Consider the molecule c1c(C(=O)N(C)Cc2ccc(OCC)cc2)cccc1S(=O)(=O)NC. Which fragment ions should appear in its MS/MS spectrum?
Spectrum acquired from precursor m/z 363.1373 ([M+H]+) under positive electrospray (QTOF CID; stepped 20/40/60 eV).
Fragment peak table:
strong (>30%): 107.0492 [C7H7O+] 135.0815 [C9H11O+]
medium (5-30%): 77.0382 [C6H5+] 198.0221 [C8H8NO3S+]
weak (<5%): 168.9943 [C7H5O3S+]
CCS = 204.0
